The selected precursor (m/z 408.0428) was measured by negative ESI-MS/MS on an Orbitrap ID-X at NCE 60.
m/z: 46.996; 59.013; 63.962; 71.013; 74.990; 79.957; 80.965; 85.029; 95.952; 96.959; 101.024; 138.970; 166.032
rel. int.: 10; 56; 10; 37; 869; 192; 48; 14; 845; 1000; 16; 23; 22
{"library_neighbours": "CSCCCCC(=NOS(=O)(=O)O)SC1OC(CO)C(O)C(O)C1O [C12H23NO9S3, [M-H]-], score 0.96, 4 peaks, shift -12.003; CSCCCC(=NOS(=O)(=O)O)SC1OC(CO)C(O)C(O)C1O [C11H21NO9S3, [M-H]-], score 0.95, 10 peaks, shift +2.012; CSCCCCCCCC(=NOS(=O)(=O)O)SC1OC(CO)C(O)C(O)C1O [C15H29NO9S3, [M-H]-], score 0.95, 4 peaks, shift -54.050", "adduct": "[M-H]-", "candidate_formulas": "C14H19NO9S2 (-0.1 ppm), C18H18Cl2N3O2P (-3.2 ppm), C14H23Cl2F2NO2S2 (-3.6 ppm), C14H7F4N9S (+4.8 ppm); 120 CHNOPSFCl formulas within 5 ppm", "formula": "C14H19NO9S2", "class": "Organic oxygen compounds > Organooxygen compounds", "groups": "alcohol; thioether; benzene ring", "name": "Glucotropaeolin", "smiles": "O=S(=O)(O)ON=C(Cc1ccccc1)SC1OC(CO)C(O)C(O)C1O"}
